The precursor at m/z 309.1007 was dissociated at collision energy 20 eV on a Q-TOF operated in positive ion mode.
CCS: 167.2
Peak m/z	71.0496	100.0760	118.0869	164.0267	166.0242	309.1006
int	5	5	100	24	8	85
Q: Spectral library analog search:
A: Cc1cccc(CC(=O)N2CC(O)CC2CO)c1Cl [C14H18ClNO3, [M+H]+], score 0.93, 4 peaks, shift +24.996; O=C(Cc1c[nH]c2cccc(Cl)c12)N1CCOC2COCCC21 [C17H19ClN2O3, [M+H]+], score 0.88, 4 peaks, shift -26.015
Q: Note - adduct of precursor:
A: [M+H]+
Q: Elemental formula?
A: C15H17ClN2O3
Q: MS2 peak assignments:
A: 164.0267 C9H7ClN+, 118.0869 C5H12NO2+, 100.0760 C5H10NO+, 71.0496 C4H7O+
Q: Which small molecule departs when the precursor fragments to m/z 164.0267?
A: C6H11NO3
Q: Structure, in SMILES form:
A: COCC1(O)CN(C(=O)Cc2c[nH]c3cccc(Cl)c23)C1
